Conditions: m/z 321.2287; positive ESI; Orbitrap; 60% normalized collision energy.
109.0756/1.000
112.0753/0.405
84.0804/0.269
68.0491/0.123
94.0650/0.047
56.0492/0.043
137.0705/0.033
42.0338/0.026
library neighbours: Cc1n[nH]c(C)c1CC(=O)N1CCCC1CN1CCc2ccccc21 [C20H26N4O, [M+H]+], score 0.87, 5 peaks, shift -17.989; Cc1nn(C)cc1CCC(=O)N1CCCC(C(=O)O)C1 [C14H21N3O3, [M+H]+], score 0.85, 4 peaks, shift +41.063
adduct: [M+H]+
neutral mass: 320.2212
candidate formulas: C17H28N4O2 (+0.6 ppm), C10H28N10S (-1.5 ppm), C17H36OS2 (+2.1 ppm), C12H29ClN8 (+3.3 ppm), C16H32O6 (+4.8 ppm); 7 CHNOPSFCl formulas within 5 ppm
formula: C17H28N4O2
precursor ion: C17H29N4O2+
smiles: Cc1n[nH]c(C)c1CC(=O)N1CCC(C(=O)NCC(C)C)CC1
